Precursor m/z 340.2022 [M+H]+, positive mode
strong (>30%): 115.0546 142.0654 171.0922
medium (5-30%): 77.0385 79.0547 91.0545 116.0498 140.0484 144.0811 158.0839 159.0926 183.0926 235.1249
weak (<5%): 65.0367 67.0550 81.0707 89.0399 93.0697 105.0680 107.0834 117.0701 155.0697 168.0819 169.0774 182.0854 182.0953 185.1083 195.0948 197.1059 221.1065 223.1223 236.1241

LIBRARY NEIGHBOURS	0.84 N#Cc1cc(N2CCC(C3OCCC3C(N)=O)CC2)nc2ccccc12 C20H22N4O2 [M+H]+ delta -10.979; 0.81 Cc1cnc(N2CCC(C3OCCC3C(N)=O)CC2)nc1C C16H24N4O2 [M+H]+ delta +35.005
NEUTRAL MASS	339.1947
FORMULA	C20H25N3O2
FRAGMENTS	171.0922 C11H11N2+, 142.0654 C10H8N+, 140.0484 C10H6N+
DIAGNOSTIC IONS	77.0385 = phenyl
SMILES	Cc1cc2ccccc2nc1N1CCC(C2OCCC2C(N)=O)CC1
INSTRUMENT	Bruker timsTOF Pro 2
COLLISION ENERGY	60 eV
CCS	177.7
